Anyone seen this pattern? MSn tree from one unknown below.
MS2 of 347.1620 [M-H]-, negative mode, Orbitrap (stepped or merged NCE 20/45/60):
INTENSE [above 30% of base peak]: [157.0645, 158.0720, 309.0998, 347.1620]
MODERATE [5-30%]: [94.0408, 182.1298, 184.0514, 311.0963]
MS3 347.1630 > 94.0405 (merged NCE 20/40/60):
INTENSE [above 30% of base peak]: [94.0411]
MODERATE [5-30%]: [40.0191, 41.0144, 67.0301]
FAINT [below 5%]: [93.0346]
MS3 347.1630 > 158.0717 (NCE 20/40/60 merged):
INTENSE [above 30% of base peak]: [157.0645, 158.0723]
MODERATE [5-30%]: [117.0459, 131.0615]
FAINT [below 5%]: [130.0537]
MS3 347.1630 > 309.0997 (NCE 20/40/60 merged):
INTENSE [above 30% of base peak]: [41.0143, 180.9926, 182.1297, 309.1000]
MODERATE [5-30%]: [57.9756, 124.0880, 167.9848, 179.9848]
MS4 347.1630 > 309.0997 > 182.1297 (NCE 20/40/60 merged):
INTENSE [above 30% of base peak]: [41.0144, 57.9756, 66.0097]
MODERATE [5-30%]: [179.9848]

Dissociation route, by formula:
C19H19N6O- -(C15H15N3O)-> C4H4N3-
C19H19N6O- -(C10H11N3O)-> C9H8N3-
C19H19N6O- -(H8NO)-> C19H11N5-
Formula: C19H20N6O
Smiles: O=C(Nc1ccc(-c2cnc[nH]2)cc1)C1CCN(c2cnccn2)CC1
